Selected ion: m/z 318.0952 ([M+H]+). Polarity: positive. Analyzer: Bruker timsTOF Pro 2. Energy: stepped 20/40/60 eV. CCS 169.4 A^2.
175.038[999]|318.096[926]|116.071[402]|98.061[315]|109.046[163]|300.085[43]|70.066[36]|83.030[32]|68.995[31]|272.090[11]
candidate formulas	C14H14F3NO4 (+1.4 ppm), C10H13F2N7OS (+2.8 ppm), C17H13F2NO3 (+5.0 ppm), C9H15N7O4S (-8.5 ppm), C17H19NOS2 (-9.1 ppm); 60 CHNOPSFCl formulas within 10 ppm
formula	C14H14F3NO4
fragments	300.085 C14H13F3NO3+; 116.071 C5H10NO2+; 98.061 C5H8NO+
neutral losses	H2O (water) to 300.085
smiles	O=C(O)C1CCN(C(=O)Cc2ccc(OC(F)(F)F)cc2)C1
